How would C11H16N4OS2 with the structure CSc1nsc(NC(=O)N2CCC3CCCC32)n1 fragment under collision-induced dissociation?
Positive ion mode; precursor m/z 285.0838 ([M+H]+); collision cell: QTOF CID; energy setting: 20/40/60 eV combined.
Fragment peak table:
above 30% of base peak	285.084, 138.092, 95.086
5-30%	173.980, 112.113, 93.071
below 5%	81.071, 109.066
